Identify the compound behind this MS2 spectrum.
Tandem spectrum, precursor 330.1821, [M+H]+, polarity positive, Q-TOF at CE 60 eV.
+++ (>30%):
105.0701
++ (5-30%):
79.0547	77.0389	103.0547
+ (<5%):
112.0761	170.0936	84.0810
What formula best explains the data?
C18H23N3O3
Structure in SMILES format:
Cc1ccccc1CC(C)C(=O)N1CCC(c2n[nH]c(=O)o2)CC1
